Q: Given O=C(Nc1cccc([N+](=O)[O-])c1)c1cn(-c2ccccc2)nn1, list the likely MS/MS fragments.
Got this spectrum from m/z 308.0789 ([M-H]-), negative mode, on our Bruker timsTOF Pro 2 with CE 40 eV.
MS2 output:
# intense, > 30 %
116.0510, 137.0357 [C6H5N2O2-], 161.0354
# moderate, 5–30 %
106.0423, 107.0395 [C6H5NO-], 131.0371, 146.0238, 194.0610, 205.0771, 249.0684
# faint, ≤ 5 %
92.0277, 129.0451 [C8H5N2-], 206.0860, 250.0609
CCS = 175.0
